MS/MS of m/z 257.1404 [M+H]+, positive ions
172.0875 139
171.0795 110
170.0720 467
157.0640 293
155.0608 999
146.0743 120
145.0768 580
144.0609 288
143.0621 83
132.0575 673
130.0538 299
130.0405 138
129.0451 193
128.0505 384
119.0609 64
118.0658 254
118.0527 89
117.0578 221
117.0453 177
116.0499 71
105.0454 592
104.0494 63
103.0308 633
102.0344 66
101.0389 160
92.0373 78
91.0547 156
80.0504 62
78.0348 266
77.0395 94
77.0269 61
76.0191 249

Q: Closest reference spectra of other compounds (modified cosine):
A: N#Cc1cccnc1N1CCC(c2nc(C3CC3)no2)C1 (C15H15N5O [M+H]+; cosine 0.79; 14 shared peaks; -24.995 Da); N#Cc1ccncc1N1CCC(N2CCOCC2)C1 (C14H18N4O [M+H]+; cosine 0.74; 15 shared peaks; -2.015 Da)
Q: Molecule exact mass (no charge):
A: 256.1324
Q: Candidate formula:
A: C14H16N4O
Q: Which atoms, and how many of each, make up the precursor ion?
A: C14H17N4O+
Q: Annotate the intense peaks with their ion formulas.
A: 155.0608 C10H7N2+, 132.0575 C7H6N3+, 103.0308 C6H3N2+
Q: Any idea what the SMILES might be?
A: C1C(N2CCCC2=O)CCN1c1cnccc1C#N
Q: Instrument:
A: Bruker timsTOF Pro 2
Q: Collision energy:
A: 60 eV
Q: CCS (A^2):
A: 160.8
